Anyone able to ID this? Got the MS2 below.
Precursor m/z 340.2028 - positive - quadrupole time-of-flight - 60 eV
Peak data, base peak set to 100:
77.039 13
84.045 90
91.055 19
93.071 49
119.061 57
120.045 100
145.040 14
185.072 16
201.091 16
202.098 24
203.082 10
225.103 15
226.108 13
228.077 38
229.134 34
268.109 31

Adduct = [M+H]+
Formula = C20H25N3O2
Smiles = Cc1cc(=O)[nH]c(-c2ccc(NC(=O)C3(CC(C)C)CCC3)cc2)n1
